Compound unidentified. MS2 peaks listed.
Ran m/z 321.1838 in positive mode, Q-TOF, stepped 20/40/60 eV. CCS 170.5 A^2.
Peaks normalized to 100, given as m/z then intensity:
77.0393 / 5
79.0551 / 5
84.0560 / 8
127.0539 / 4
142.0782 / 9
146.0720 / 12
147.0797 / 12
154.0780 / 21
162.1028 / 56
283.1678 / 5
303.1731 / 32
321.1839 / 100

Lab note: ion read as [M+H]+, so M = 321.1838 - 1.0073 = 320.1765 Da.
Accurate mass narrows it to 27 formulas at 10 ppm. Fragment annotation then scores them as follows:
C15H21FN6O +1.4 ppm, 100%
C22H24O2 -3.5 ppm, 100%
C19H25FO3 -7.0 ppm, 97%
C17H24N2O4 +9.1 ppm, 100%
Fragment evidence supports C15H21FN6O and C22H24O2 equally; accepted formula C15H21FN6O at +1.4 ppm with RDBE 8.
Key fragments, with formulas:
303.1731 C15H20FN6+, loss of water (H2O)
162.1028 C9H12N3+, loss of C6H10FN3O
154.0780 C7H9FN3+, loss of C8H13N3O
142.0782 C6H9FN3+, loss of C9H13N3O
84.0560 C3H6N3+, loss of C12H16FN3O
Fragment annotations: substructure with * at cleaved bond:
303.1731 *C1CC(c2nncn2C)CC1CNc1ncnc(CC)c1F
162.1028 *CC1CC(c2nncn2C)CC1*
154.0780 *CNc1ncnc(CC)c1F
142.0782 *Nc1ncnc(CC)c1F
The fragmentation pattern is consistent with CCc1ncnc(NCC2CC(c3nncn3C)CC2O)c1F, formula C15H21FN6O.
The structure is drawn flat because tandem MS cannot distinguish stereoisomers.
